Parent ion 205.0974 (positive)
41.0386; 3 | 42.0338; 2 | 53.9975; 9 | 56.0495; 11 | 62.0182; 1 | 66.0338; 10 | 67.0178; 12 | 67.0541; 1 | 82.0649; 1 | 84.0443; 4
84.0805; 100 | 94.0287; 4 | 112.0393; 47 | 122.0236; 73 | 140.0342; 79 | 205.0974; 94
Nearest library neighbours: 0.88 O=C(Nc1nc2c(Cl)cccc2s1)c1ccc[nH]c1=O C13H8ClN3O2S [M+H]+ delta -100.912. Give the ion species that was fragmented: [M+H]+. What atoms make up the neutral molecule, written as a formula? C11H12N2O2. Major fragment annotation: 122.0236 C6H4NO2+; 112.0393 C5H6NO2+; 94.0287 C5H4NO+; 84.0805 C5H10N+; 67.0178 C4H3O+; 66.0338 C4H4N+; 56.0495 C3H6N+; 53.9975 C2NO+. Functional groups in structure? lactam; pyridine; pyrrolidine. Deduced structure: n1cccc2c1OCC1CCCN1C2=O. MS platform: Orbitrap ID-X, MSn scans merged into one pseudo-MS2. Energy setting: NCE 20/30/40/60 merged.
